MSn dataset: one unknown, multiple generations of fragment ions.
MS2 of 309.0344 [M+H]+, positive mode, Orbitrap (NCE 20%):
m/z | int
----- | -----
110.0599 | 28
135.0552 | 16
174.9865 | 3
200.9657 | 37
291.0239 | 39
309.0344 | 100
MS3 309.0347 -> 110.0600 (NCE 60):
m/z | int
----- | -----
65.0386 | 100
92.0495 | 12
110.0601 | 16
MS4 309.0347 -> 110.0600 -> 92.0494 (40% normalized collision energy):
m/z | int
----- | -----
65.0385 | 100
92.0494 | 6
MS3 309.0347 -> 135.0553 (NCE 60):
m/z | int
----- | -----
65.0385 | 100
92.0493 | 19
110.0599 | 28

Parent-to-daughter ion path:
C12H14BrN4O+ -(C5H7BrN2)-> C7H7N2O+
Composition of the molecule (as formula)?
C12H13BrN4O
Translate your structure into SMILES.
CCn1ncc(Br)c1C(=O)NCc1ccccn1
